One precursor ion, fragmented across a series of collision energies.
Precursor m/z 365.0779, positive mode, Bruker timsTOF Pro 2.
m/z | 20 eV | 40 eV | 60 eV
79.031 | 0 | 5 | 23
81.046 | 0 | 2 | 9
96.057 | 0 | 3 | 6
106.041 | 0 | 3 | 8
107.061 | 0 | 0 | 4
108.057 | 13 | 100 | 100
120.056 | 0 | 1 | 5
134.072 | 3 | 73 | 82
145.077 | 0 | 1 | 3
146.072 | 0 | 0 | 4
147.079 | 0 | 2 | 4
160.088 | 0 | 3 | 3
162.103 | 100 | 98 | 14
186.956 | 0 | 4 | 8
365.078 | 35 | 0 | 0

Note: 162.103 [C9H12N3+] is the top peak at low CE, replaced by 108.057 [C5H6N3+] once the energy is high.
1. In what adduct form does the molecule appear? [M+H]+
2. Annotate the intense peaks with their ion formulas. 162.103 C9H12N3+, 134.072 C7H8N3+, 108.057 C5H6N3+, 79.031 C4H3N2+
3. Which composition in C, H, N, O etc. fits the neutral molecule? C16H18BrFN4
4. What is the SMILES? Fc1ccc(Br)cc1CNC1CCN(c2ncccn2)CC1
